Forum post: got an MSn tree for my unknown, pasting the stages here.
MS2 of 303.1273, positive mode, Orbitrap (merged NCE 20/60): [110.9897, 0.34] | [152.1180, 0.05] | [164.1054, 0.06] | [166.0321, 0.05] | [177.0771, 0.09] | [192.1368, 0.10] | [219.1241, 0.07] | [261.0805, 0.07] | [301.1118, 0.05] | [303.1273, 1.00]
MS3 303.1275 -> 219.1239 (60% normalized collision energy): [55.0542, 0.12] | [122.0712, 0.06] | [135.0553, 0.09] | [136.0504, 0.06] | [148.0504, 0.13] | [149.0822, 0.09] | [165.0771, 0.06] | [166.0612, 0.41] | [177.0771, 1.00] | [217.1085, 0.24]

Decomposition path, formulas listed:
C15H19N4OS+ -(C4H4S)-> C11H15N4O+
{"adduct": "[M+H]+", "formula": "C15H18N4OS", "smiles": "c1(C(=O)Nc2c(C)nc(N3CCCC3)nc2C)cccs1"}
